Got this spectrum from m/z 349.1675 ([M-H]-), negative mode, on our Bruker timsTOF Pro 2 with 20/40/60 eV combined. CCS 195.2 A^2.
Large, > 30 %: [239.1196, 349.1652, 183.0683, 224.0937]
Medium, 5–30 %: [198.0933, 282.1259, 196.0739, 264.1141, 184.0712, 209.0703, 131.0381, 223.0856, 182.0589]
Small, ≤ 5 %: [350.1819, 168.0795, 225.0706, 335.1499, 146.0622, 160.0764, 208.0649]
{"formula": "C20H22N4O2", "smiles": "COc1ccc2[nH]cc(C3=CCN(Cc4nc(C5CC5)no4)CC3)c2c1"}
